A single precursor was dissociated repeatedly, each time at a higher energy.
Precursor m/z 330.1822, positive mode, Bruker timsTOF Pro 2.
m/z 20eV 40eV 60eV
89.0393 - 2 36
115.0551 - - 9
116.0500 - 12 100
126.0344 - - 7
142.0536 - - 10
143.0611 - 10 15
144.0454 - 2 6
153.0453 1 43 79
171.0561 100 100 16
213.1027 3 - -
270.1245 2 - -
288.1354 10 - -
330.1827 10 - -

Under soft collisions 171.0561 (C10H7N2O+) leads; under hard collisions 116.0500 (C8H6N+) leads.
Question: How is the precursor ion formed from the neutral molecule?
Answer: [M+H]+
Question: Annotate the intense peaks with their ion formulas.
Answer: 288.1354 C15H18N3O3+, 171.0561 C10H7N2O+, 153.0453 C10H5N2+, 143.0611 C9H7N2+, 116.0500 C8H6N+, 89.0393 C7H5+
Question: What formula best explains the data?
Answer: C18H23N3O3
Question: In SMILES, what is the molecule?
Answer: CC(C)OCC1CN(C(=O)c2ccccc2-c2cn[nH]c2)CCO1
